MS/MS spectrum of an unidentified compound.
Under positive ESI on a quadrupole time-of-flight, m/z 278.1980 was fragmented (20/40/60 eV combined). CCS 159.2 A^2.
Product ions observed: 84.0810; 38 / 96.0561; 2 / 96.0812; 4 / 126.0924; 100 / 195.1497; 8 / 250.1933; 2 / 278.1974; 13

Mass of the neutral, [M+H]+ basis: 278.1980 - 1.0073 = 277.1907 Da
For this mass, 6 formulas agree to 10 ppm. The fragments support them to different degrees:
C14H23N5O +1.7 ppm, 100%
C11H24FN5O2 -2.5 ppm, 93%
C12H28N3O2P -4.3 ppm, 93%
C13H28ClN3O -4.9 ppm, 26%
Fragment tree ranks C14H23N5O first (+1.7 ppm, RDBE 6).
Diagnostic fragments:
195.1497 C11H19N2O+, loss of C3H5N3
126.0924 C7H12NO+, loss of C7H12N4
96.0812 C6H10N+, loss of C8H14N4O
84.0810 C5H10N+, loss of C9H14N4O
Compound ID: N-cyclopropyl-N-({1-[(1-methyl-1H-1,2,3-triazol-5-yl)methyl]pyrrolidin-2-yl}methyl)acetamide; molecular formula C14H23N5O; SMILES CC(=O)N(CC1CCCN1Cc1cnnn1C)C1CC1
